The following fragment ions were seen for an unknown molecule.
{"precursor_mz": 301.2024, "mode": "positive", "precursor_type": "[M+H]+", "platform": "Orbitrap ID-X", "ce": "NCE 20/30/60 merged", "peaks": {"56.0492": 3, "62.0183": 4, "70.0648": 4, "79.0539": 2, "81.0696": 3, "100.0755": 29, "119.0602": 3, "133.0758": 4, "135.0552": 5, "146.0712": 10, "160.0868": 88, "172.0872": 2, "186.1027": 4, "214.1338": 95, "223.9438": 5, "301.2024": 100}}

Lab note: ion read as [M+H]+, so M = 301.2024 - 1.0073 = 300.1951 Da.
Accurate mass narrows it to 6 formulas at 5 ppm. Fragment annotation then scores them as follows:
C17H24N4O +0.4 ppm, 97%
C17H32S2 +1.9 ppm, 3%
C14H25FN4O2 -3.4 ppm, 16%
C12H24F4N4 +4.7 ppm, 39%
Checked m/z 100.0755 again - fits C5H10NO+ under C17H24N4O, nothing fits under C12H24F4N4.
Highest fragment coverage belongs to C17H24N4O, which deviates by +0.4 ppm and has RDBE 8.
Fragment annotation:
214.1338 C13H16N3+, loss of morpholine (C4H9NO)
186.1027 C11H12N3+, loss of C6H13NO
160.0868 C9H10N3+, loss of C8H15NO
146.0712 C8H8N3+, loss of C9H17NO
133.0758 C8H9N2+, loss of C9H16N2O
100.0755 C5H10NO+, loss of C12H15N3; methylene-morpholinium
70.0648 C4H8N+, loss of C13H17N3O
Annotated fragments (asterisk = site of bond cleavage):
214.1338 *CC1CCCN(c2ccc(C#N)c(C)n2)C1
100.0755 *CN1CCOCC1
This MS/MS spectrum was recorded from Cc1nc(N2CCCC(CN3CCOCC3)C2)ccc1C#N, which has the formula C17H24N4O.
